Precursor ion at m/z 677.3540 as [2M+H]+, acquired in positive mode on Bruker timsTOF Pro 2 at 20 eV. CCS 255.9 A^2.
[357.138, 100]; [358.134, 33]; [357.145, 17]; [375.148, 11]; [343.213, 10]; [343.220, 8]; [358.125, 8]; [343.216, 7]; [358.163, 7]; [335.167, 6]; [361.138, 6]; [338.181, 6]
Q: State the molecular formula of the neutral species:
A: C19H22N4O2
Q: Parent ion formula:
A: C38H45N8O4+
